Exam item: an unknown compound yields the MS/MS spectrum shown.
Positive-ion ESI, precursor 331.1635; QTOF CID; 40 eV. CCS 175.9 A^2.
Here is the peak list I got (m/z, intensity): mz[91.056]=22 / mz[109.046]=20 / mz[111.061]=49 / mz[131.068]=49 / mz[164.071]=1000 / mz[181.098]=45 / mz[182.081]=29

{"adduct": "[M+H]+", "neutral_mass": "330.1555", "precursor_ion": "C16H22F3N2O2+", "fragments": "181.098 C9H13N2O2+, 164.071 C9H10NO2+, 131.068 C7H9F2+", "formula": "C16H21F3N2O2", "rdbe": "6", "groups": "amide; trifluoromethyl", "smiles": "O=C(NC1CCCC(C(F)(F)F)C1)c1noc2c1CCCCC2", "name": "N-[3-(trifluoromethyl)cyclohexyl]-4H,5H,6H,7H,8H-cyclohepta[d][1,2]oxazole-3-carboxamide"}
